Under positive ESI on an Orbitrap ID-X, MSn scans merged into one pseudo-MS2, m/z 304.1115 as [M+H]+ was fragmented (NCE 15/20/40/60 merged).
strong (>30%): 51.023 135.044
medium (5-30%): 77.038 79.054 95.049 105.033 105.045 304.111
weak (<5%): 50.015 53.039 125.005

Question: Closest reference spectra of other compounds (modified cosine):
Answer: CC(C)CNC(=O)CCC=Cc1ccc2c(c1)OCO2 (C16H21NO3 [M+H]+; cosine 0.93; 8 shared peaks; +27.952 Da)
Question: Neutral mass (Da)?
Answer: 303.1041
Question: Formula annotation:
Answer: C15H17N3O2S
Question: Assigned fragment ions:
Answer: 135.044 C8H7O2+, 105.033 C7H5O+, 95.049 C6H7O+, 79.054 C6H7+, 77.038 C6H5+, 51.023 C4H3+
Question: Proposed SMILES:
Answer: c1cnc(SCCCNCc2ccc3c(c2)OCO3)nc1
